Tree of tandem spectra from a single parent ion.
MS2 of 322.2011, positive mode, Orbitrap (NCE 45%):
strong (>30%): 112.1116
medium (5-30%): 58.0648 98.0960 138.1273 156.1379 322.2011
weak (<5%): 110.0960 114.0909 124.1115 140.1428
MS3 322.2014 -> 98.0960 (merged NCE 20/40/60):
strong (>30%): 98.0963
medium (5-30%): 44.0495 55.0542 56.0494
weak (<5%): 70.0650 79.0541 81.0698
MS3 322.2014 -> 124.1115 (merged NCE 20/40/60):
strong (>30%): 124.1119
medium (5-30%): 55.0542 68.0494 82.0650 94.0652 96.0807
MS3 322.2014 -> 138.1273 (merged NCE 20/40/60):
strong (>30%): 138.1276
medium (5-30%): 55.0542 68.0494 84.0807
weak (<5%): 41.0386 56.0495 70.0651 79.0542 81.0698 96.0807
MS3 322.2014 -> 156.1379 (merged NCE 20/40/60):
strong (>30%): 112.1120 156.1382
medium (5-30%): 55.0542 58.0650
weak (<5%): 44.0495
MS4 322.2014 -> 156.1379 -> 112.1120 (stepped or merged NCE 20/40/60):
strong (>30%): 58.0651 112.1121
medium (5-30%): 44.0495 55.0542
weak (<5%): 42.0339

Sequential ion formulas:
C18H28NO4+ -(C12H16O4)-> C6H12N+
C18H28NO4+ -(C10H14O4)-> C8H14N+
C18H28NO4+ -(C9H12O4)-> C9H16N+
C18H28NO4+ -(C9H10O3)-> C9H18NO+ -(C2H4O)-> C7H14N+
Ion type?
[M+H]+
Based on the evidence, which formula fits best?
C18H27NO4
Give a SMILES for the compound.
COc1cc(C(C)=O)ccc1OCC(O)CN1CCCCCC1
